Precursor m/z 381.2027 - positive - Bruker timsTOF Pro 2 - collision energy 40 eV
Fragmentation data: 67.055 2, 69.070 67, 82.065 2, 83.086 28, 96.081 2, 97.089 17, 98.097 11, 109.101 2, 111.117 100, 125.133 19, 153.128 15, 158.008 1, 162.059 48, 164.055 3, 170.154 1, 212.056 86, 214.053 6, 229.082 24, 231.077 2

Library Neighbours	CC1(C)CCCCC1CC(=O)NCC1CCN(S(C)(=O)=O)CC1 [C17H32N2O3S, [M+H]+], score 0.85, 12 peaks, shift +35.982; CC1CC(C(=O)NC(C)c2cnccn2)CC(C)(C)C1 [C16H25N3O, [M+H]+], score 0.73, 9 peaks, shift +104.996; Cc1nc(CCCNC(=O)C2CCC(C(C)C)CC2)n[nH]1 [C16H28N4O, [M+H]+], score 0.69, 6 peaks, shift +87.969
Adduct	[M+H]+
Neutral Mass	380.1945
Formula	C17H30F2N2O3S
Fragments	212.056 C7H12F2NO2S+, 162.059 C6H12NO2S+, 111.117 C8H15+, 83.086 C6H11+, 69.070 C5H9+
Groups	amide, sulfonamide, piperidine
Smiles	CC1(C)CCCCC1CC(=O)NCC1CCN(S(=O)(=O)C(F)F)CC1
